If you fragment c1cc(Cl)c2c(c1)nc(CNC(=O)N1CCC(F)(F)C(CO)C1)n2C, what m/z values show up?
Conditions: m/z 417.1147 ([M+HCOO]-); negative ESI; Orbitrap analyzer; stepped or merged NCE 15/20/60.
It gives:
41.9985 / 0.02 <CNO-> | 44.9980 / 0.08 | 80.0507 / 0.06 <C5H6N-> | 92.0507 / 0.03 | 110.0414 / 0.03 <C6H5FN-> | 110.0613 / 0.02 <C6H8NO-> | 165.0226 / 0.49 <C8H6ClN2-> | 209.0125 / 0.02 | 220.0277 / 0.12 <C10H7ClN3O-> | 351.1023 / 0.14 <C16H17ClFN4O2-> | 371.1085 / 1.00 <C16H18ClF2N4O2->
